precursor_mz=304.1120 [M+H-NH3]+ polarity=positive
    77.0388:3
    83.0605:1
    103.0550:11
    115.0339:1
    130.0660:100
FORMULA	C15H20N4O2S
PRECURSOR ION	C15H18N3O2S+
RDBE	8
GROUPS	primary amine, sulfonamide, benzene ring, imidazole
NAME	N-[(1R,2R)-1-amino-2,3-dihydro-1H-inden-2-yl]-1-ethyl-2-methyl-1H-imidazole-4-sulfonamide
SMILES	CCn1cc(S(=O)(=O)NC2Cc3ccccc3C2N)nc1C
INSTRUMENT	Bruker timsTOF Pro 2
COLLISION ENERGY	60 eV
CCS	166.5
